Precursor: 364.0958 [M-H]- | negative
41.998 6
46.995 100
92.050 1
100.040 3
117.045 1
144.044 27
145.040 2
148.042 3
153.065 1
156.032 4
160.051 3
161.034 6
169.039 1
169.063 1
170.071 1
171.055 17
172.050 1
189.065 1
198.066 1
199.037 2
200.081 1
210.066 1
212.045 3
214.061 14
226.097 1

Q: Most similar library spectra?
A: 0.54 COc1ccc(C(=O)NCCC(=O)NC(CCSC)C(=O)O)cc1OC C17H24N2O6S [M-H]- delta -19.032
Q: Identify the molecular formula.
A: C16H19N3O5S
Q: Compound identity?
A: EiM07-17664
Q: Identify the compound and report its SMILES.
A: CSCCC(NC(=O)C(C)n1c(=O)[nH]c2ccccc2c1=O)C(=O)O
Q: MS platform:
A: Orbitrap ID-X
Q: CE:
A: 60% (normalized)
